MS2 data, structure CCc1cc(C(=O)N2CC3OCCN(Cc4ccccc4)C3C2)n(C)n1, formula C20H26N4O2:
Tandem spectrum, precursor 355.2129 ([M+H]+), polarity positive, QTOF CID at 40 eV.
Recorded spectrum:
BEGIN PEAKS
227.119 ... 3 <C14H15N2O+>
212.095 ... 4 <C13H12N2O+>
137.071 ... 13 <C7H9N2O+>
111.056 ... 6 <C5H7N2O+>
91.055 ... 100 <C7H7+>
END PEAKS
